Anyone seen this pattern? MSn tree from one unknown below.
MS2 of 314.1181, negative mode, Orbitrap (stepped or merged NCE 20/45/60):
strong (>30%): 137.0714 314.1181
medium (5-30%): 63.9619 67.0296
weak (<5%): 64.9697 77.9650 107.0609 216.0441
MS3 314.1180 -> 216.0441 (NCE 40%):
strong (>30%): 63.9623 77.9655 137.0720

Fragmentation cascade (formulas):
C13H20N3O4S- -(C6H10O)-> C7H10N3O3S-
State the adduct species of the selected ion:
[M-H]-
Chemical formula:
C13H21N3O4S
Enter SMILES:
O=S(=O)(NC1CCC(O)CC1)c1cnn(C2CCOC2)c1
